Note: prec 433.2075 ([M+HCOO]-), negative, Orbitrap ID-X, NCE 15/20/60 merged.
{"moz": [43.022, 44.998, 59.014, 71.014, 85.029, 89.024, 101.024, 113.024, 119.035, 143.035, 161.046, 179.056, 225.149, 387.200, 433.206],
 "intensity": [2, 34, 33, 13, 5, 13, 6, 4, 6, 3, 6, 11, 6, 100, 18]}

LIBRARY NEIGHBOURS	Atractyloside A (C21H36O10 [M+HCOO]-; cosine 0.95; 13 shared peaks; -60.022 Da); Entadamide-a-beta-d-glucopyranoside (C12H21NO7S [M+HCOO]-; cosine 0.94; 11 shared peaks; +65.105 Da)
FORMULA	C19H32O8
NEUTRAL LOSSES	CH2O2 (formic acid from the adduct) to 387.200
DIAGNOSTIC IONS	113.024 = hexuronic-acid or hexose ring fragment; 59.014 = acetate or sugar cross-ring ion
CLASS	Lipids and lipid-like molecules > Fatty Acyls > Fatty acyl glycosides
NP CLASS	Terpenoids > Apocarotenoids > Apocarotenoids(ε-)
SMILES	CC1=CC(=O)CC(C)(C)C1(O)CCC(C)OC1OC(CO)C(O)C(O)C1O
NAME	icariside B5
